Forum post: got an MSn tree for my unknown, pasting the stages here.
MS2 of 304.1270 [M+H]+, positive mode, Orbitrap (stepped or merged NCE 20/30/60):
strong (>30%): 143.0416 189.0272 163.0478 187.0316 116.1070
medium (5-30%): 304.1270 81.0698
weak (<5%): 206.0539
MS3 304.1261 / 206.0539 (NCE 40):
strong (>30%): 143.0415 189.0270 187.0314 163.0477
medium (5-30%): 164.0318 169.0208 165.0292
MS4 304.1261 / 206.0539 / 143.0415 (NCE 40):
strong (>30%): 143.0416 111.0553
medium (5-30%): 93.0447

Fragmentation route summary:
C13H17F3N3O2+, minus C6H10O gives C7H7F3N3O+, minus CH2FNO gives C6H5F2N2+
Q: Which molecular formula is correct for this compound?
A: C13H16F3N3O2
Q: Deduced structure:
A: O=C(Nc1ccc(C(F)(F)F)nc1)NC1(CO)CCCC1
